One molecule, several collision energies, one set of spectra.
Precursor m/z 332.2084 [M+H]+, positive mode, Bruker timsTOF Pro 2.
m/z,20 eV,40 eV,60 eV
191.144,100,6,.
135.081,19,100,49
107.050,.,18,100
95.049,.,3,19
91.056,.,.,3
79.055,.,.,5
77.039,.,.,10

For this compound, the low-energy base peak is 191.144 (C13H19O+) and the high-energy base peak is 107.050 (C7H7O+).
formula	C17H25N5O2
smiles	CC(C)COc1ccc(C(C)(C)C(=O)N(C)Cc2nnn[nH]2)cc1
